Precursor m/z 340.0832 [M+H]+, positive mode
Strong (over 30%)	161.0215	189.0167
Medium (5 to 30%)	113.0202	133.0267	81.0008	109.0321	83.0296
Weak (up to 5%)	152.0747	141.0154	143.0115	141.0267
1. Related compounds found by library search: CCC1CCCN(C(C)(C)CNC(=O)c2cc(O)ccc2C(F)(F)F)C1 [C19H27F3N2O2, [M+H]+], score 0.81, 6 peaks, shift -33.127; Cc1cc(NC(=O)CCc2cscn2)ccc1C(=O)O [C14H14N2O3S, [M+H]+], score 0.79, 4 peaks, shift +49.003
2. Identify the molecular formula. C13H16F3NO4S
3. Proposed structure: CCS(=O)(=O)CCN(C)C(=O)c1ccc(C(F)(F)F)cc1O
4. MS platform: Bruker timsTOF Pro 2
5. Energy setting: 60 eV
6. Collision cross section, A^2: 169.9
